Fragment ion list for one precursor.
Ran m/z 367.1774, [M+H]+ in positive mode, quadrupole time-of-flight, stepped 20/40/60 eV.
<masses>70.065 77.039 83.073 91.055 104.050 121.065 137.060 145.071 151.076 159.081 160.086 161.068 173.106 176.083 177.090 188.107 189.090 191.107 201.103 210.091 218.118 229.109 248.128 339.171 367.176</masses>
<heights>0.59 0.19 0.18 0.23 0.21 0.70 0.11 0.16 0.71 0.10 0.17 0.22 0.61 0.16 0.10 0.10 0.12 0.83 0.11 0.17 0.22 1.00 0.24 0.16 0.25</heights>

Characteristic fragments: 91.055 = benzyl/tropylium, 77.039 = phenyl, 70.065 = pyrrolinium (proline/pyrrolidine immonium)
Top-ranked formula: C20H22N4O3
Can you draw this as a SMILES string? COc1ccc(C2CCCN2C(=O)Cn2nnc3ccccc32)c(OC)c1
